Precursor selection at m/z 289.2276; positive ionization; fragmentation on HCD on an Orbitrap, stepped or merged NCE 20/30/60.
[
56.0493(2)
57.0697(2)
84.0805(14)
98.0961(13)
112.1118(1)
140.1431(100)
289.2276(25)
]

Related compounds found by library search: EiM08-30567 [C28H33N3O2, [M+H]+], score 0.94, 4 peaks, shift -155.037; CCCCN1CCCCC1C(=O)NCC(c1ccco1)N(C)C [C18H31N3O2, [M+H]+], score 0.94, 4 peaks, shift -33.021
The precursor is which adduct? [M+H]+
MolecularFormula: C18H28N2O
Annotate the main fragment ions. 140.1431 C9H18N+; 98.0961 C6H12N+; 84.0805 C5H10N+
Hallmark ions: 84.0805 = tetrahydropyridinium (piperidine type)
Structural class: Carboxylic acids and derivatives / Amino acids, peptides, and analogues
Deduced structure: CCCCN1CCCCC1C(=O)Nc1c(C)cccc1C
Annotated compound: Levobupivacaine
